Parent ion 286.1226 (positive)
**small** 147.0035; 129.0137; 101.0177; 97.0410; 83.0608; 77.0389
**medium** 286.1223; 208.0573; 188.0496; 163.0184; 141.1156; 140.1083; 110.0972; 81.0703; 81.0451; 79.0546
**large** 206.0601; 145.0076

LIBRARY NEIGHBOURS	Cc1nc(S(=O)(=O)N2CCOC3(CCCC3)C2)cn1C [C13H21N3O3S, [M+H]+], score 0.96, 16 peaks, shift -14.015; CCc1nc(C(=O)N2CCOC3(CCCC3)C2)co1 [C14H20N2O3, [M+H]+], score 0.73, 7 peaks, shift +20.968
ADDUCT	[M+H]+
NEUTRAL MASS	285.1147
FORMULA	C12H19N3O3S
FRAGMENTS	206.0601 C6H12N3O3S+; 145.0076 C4H5N2O2S+; 81.0703 C6H9+
SMILES	Cn1cnc(S(=O)(=O)N2CCOC3(CCCC3)C2)c1
INSTRUMENT	Bruker timsTOF Pro 2
COLLISION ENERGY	20/40/60 eV combined
CCS	165.7
